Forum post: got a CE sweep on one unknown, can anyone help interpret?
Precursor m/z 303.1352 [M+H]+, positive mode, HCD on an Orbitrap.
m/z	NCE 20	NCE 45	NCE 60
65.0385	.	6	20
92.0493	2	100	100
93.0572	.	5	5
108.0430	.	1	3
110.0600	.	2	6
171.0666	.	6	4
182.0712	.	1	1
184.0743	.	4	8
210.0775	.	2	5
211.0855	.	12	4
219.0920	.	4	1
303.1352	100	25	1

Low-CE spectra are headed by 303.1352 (C17H15N6+); high-CE spectra are headed by 92.0493 (C6H6N+).
Question: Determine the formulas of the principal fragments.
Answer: 211.0855 C11H9N5+; 92.0493 C6H6N+
Question: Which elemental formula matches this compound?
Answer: C17H14N6
Question: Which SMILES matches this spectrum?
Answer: c1ccc(-c2cc(NCc3cccnc3)n3ncnc3n2)cc1
